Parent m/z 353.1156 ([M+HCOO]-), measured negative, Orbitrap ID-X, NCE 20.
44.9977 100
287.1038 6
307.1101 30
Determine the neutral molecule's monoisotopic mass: 308.1172. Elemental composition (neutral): C15H17FN2O4. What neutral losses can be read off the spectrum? CH2O2 (formic acid from the adduct) to 307.1101. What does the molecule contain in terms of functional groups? amide; imide; methoxy; benzene ring; aryl fluoride. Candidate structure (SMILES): COC(CNC(=O)CN1C(=O)CCC1=O)c1cccc(F)c1.
